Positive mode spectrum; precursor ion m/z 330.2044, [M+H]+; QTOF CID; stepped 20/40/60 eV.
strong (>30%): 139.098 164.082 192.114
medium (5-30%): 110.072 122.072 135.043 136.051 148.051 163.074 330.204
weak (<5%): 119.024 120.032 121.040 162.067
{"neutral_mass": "329.1964", "precursor_ion": "C16H24N7O+", "formula": "C16H23N7O", "rdbe": "9", "groups": "urea; pyridine", "smiles": "c1(NC(=O)NCc2nncn2C2CC2)ccc(N(CC)CC)nc1", "name": "3-[(4-cyclopropyl-4H-1,2,4-triazol-3-yl)methyl]-1-[6-(diethylamino)pyridin-3-yl]urea"}
